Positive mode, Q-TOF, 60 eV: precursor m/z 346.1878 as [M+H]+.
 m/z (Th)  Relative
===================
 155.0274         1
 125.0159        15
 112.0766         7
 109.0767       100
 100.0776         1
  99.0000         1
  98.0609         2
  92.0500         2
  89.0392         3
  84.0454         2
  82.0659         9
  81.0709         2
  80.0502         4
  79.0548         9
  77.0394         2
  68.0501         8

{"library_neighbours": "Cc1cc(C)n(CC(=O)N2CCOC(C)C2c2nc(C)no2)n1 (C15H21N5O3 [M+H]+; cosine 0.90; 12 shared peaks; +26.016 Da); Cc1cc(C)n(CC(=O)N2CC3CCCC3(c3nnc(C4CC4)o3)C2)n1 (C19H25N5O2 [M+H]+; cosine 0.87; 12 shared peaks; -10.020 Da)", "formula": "C17H23N5O3", "fragments": "112.0766 C6H10NO+, 109.0767 C6H9N2+, 82.0659 C5H8N+, 80.0502 C5H6N+, 68.0501 C4H6N+", "smiles": "Cc1cc(C)n(CC(=O)N2CCOC(C)C2c2nc(C3CC3)no2)n1"}
